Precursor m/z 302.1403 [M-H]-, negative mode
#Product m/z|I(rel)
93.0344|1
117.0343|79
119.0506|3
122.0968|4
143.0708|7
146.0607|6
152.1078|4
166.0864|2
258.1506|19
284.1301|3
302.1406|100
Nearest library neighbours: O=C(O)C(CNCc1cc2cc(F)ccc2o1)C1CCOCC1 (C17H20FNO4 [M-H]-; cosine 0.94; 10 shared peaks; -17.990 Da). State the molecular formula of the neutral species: C17H21NO4. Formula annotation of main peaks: 284.1301 C17H18NO3-; 258.1506 C16H20NO2-; 152.1078 C9H14NO-; 146.0607 C9H8NO-; 143.0708 C7H11O3-; 122.0968 C8H12N-; 117.0343 C8H5O-. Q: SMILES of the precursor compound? C1(C(CNCc2cc3ccccc3o2)C(=O)O)CCOCC1. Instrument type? Bruker timsTOF Pro 2. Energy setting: 20/40/60 eV combined. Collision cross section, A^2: 180.6.
